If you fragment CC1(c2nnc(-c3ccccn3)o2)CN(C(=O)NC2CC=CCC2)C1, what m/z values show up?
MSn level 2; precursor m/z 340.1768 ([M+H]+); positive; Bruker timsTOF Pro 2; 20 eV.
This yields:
masses: [188.082, 217.109, 243.088, 260.114, 340.177]
heights: [1000, 442, 129, 119, 238]
ion: ["C10H10N3O+", "C11H13N4O+", "C12H11N4O2+", "C12H14N5O2+", "C18H22N5O2+"]
